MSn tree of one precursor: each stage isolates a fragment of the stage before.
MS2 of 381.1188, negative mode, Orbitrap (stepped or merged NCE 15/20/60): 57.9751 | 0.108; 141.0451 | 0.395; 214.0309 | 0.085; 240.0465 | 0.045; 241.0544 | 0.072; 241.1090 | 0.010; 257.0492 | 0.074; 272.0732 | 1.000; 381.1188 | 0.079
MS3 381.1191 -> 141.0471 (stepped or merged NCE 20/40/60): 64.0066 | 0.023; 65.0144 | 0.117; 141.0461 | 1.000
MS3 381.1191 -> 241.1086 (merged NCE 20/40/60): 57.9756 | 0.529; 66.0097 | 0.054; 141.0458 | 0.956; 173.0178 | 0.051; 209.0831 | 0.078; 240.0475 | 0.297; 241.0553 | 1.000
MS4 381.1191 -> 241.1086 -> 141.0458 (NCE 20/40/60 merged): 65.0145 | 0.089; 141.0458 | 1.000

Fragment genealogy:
C20H18FN4OS- -(C7H5FS)-> C13H13N4O-
Adduct: [M-H]-
Formula: C20H19FN4OS
Smiles: COCCn1c(SCc2ccccc2F)nnc1-c1c[nH]c2ccccc12
